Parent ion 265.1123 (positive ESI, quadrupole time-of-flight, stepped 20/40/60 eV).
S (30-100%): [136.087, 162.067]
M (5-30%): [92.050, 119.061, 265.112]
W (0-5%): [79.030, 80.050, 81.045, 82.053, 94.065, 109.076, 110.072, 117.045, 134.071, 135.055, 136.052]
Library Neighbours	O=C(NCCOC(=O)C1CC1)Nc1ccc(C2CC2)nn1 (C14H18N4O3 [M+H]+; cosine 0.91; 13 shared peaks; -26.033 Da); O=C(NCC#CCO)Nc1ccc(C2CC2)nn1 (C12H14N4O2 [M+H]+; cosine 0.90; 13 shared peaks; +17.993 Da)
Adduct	[M+H]+
Formula	C12H16N4OS
Groups	urea; thioether
Smiles	O=C(NCC1CSC1)Nc1ccc(C2CC2)nn1
